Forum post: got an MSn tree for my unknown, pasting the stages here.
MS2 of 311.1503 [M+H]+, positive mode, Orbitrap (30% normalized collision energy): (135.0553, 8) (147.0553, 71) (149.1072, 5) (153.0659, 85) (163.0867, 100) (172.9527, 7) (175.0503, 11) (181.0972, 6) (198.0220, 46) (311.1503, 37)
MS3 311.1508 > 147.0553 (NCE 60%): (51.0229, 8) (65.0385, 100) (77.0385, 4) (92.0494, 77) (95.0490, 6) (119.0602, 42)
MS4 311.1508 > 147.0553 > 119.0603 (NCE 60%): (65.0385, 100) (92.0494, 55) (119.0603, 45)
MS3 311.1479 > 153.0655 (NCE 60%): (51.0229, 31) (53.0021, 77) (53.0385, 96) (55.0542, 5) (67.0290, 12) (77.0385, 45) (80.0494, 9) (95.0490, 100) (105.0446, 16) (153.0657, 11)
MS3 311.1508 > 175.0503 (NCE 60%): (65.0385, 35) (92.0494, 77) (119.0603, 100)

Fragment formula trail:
C17H19N4O2+ -(C9H12N2O)-> C8H7N2O+ -(CO)-> C7H7N2+
C17H19N4O2+ -(C8H12N2)-> C9H7N2O2+
formula	C17H18N4O2
smiles	CCn1nc(C2CC2)cc1C(=O)N1CC(=O)Nc2ccccc21
